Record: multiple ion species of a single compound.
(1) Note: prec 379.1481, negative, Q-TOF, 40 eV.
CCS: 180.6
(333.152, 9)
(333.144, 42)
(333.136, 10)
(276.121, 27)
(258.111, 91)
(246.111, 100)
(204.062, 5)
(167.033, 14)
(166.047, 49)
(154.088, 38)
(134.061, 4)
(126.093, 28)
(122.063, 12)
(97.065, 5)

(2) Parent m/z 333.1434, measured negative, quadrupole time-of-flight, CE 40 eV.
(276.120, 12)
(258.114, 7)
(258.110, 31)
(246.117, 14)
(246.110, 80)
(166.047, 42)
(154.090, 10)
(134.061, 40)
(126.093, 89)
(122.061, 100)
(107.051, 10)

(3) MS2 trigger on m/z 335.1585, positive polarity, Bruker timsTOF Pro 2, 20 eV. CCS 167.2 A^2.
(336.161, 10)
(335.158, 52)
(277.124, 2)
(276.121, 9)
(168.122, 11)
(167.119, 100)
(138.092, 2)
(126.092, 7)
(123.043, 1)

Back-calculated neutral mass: 334.1499 from 379.1481 as [M+HCOO]-; 334.1507 from 333.1434 as [M-H]-; 334.1512 from 335.1585 as [M+H]+.
{"formula": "C15H21F3N2O3", "fragments": "from the [M+H]+ precursor, 276.121 C13H17F3NO2+; 126.092 C7H12NO+", "smiles": "CNC(=O)C12CCOCC1CN(C(=O)C1(C(F)(F)F)CCC1)C2"}
